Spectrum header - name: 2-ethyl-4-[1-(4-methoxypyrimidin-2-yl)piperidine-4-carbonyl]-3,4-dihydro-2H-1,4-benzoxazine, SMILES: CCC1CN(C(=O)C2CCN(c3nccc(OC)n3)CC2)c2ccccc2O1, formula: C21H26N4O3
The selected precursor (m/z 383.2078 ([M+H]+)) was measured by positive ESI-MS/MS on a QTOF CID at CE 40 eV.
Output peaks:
[109.040,0.07]
[138.067,0.71]
[164.084,0.22]
[176.083,0.04]
[190.098,0.05]
[191.106,0.04]
[192.114,1.00]
[202.098,0.05]
[220.109,0.55]
